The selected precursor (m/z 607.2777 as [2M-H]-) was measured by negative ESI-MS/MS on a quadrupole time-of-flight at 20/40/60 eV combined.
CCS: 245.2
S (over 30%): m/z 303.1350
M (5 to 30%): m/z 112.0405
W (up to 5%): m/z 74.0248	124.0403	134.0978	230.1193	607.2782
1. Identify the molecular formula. C16H20N2O4
2. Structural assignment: Cc1cc(C)c(N2CC(C(=O)NCC(=O)O)CC2=O)c(C)c1
